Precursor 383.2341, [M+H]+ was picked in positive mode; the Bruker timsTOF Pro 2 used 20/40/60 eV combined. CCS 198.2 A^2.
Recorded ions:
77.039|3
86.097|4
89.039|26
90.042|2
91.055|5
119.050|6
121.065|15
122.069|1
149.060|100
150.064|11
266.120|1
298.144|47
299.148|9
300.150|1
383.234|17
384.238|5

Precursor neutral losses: C5H11N (piperidine) to 298.144
Formula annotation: C23H30N2O3
In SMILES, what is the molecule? O(C)c1ccccc1C(CNC(=O)c1cccc(COC)c1)N1CCCCC1
